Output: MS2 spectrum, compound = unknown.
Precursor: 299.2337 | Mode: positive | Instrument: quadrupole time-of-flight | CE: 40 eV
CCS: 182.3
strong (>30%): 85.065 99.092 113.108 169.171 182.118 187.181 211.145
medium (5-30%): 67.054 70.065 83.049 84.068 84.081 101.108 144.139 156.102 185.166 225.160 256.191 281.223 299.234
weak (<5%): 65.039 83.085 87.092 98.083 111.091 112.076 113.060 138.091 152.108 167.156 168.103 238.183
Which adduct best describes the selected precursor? [M+H]+. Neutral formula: C16H30N2O3. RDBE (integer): 3. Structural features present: amide, alcohol, tertiary amine, piperazine. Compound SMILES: CC(C)(C)C(O)CN1CCN(C(=O)C2CCOCC2)CC1.
